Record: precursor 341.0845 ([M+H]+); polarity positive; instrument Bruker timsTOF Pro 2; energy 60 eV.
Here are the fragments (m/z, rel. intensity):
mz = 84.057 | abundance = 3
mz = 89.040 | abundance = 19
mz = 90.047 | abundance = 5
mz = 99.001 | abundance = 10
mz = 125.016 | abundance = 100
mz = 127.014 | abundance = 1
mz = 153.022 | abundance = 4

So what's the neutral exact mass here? 340.0761. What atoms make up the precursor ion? C14H18ClN4O2S+. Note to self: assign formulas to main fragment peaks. 125.016 C7H6Cl+; 90.047 C7H6+; 89.040 C7H5+; 84.057 C3H6N3+. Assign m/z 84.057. C3H6N3+. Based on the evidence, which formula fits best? C14H17ClN4O2S. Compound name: 3-[1-(3-chloro-4-methylbenzenesulfonyl)pyrrolidin-2-yl]-4-methyl-4H-1,2,4-triazole. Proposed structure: Cc1ccc(S(=O)(=O)N2CCCC2c2nncn2C)cc1Cl.
